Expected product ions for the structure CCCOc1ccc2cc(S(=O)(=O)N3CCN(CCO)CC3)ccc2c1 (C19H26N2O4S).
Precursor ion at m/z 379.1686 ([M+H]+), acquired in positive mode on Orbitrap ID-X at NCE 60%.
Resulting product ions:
44.0495/2.5 56.0495/10.0 58.0651/15.0 70.0651/13.3 84.0682/11.2 88.0757/3.7 97.0761/5.4 99.0917/100.0 100.0757/2.7 100.0996/2.7 115.0543/3.0 129.1024/3.9 131.0493/3.5 143.0495/4.1 159.0443/11.4 161.0600/14.4 171.0557/14.0 185.0965/5.4 203.1071/3.2 213.1028/2.6.
